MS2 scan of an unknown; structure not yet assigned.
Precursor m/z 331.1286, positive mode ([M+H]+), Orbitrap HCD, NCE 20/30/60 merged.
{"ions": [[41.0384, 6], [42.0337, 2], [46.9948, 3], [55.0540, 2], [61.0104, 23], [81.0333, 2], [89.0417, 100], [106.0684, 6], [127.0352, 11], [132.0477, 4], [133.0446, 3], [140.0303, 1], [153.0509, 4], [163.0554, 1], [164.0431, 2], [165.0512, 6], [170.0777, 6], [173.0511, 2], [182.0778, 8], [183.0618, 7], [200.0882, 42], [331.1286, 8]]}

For [M+H]+ the neutral molecule weighs 331.1286 - 1.0073 = 330.1213.
There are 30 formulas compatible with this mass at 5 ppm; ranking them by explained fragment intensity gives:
C15H20F2N2O2S -0.1 ppm, 99%
C8H17F3N8OS +4.6 ppm, 90%
C10H21ClF2N6S +2.5 ppm, 80%
C8H20F2N8S2 -2.2 ppm, 69%
C9H22N4O7S +1.2 ppm, 68%
The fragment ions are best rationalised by C15H20F2N2O2S (delta -0.1 ppm, RDBE 6).
Assigned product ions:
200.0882 C10H12F2NO+, loss of C5H9NOS
183.0618 C10H9F2O+, loss of C5H12N2OS
182.0778 C10H10F2N+, loss of C5H11NO2S
170.0777 C9H10F2N+, loss of C6H11NO2S
165.0512 C10H7F2+, loss of C5H14N2O2S
127.0352 C7H5F2+, loss of C8H16N2O2S
106.0684 C4H12NS+, loss of C11H9F2NO2
89.0417 C4H9S+, loss of C11H12F2N2O2
61.0104 C2H5S+, loss of C13H16F2N2O2
Fragment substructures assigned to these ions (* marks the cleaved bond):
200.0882 *NC1CCOC1c1ccc(F)c(F)c1
183.0618 *C1CCOC1c1ccc(F)c(F)c1
127.0352 *C(*)c1ccc(F)c(F)c1
106.0684 *NC(C)CSC
Pretty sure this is CSCC(C)NC(=O)NC1CCOC1c1ccc(F)c(F)c1 - formula checks out as C15H20F2N2O2S.
